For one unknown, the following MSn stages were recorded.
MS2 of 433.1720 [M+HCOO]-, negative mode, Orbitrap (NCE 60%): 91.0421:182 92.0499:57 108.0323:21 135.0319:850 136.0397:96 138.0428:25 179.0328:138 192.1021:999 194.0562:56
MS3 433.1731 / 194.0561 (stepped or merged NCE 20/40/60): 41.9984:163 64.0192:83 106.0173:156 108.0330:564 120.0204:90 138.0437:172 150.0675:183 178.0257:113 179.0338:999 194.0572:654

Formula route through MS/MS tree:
C20H25N4O7-, minus C12H17NO4 gives C8H8N3O3-
Assigned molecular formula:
C19H24N4O5
Suggested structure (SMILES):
CCCCOC(=O)c1ccc(NC(=O)CNC(=O)c2cn(C)nc2OC)cc1
